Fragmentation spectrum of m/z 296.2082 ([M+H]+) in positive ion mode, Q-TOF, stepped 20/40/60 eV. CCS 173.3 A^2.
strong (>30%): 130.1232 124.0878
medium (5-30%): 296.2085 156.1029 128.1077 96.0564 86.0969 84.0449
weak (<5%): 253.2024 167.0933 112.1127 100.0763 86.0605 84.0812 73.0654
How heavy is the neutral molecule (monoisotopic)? 295.2008
Ion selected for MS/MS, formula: C14H26N5O2+
Loss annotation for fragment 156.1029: C6H12N4
Neutral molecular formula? C14H25N5O2
Rings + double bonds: 5
Which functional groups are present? urea
In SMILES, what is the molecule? CCn1nc(C)c(CNC(=O)N2CCCOC(CC)C2)n1
